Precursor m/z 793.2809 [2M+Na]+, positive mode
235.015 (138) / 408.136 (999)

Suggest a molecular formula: C20H23N3O3S. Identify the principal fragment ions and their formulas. 408.136 C20H23N3NaO3S+; 235.015 C8H8N2NaO3S+. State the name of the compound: 1-(1,2-benzoxazol-3-yl)-N-{1-[3-(pyrrolidin-1-yl)phenyl]ethyl}methanesulfonamide. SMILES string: CC(NS(=O)(=O)Cc1noc2ccccc12)c1cccc(N2CCCC2)c1. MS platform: Bruker timsTOF Pro 2. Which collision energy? 40 eV. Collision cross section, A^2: 270.0.
